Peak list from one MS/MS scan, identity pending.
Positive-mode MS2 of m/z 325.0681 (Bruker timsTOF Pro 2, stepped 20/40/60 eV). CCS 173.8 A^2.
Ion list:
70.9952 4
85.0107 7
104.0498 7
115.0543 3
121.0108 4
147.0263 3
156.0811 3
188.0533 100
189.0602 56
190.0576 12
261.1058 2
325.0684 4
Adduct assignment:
[M+H]+
What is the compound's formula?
C14H16N2O3S2
Structure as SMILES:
C(c1sc(-c2ccccc2)nc1C)S(=O)(=O)CC(=O)NC
